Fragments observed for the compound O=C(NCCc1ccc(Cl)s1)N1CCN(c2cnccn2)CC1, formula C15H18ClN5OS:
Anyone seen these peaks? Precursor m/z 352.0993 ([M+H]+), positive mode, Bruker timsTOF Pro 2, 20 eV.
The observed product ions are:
abundant: 165.1139 [C8H13N4+]
less abundant: 122.0716 [C6H8N3+]; 191.0931 [C9H11N4O+]
low abundance: 352.0996 [C15H19ClN5OS+]
Collision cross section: 170.9
